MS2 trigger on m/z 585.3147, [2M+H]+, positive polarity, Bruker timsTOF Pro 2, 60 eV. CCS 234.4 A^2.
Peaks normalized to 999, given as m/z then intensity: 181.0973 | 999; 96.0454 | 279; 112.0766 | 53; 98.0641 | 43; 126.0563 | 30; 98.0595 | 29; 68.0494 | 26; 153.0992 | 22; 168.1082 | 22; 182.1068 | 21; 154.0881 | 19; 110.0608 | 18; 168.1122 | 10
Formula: C14H20N4O3
Smiles: Cc1cc(CN2CCOCC2c2nnc(C(C)C)o2)on1
Name: 4-[(3-methyl-1,2-oxazol-5-yl)methyl]-3-[5-(propan-2-yl)-1,3,4-oxadiazol-2-yl]morpholine
